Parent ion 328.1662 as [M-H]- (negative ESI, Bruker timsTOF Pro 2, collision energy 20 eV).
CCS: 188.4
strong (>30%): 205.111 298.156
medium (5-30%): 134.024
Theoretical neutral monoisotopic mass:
329.1739
Which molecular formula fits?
C18H23N3O3
What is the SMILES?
CC(C)(C)CC(=O)Nc1ccc(OCc2noc(C3CC3)n2)cc1
Name:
N-{4-[(5-cyclopropyl-1,2,4-oxadiazol-3-yl)methoxy]phenyl}-3,3-dimethylbutanamide
